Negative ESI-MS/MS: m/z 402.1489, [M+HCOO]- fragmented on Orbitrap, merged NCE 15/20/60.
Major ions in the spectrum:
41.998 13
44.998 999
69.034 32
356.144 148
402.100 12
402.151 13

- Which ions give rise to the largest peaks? 356.144 C19H22N3O2S-
- Give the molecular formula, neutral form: C19H23N3O2S
- functional_groups: amide, tertiary amine, benzene ring, thiophene
- Translate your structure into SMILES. Cc1noc(C)c1CC(=O)NCC(c1csc2ccccc12)N(C)C
